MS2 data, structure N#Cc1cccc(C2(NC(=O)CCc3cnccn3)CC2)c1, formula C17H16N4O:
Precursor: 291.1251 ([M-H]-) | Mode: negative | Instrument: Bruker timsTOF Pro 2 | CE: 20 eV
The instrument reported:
Mass	Abund
291.1251	1000
289.1095	341
248.1195	307
157.0771	225
273.1140	186
185.0718	170
102.0349	170
94.0413	111
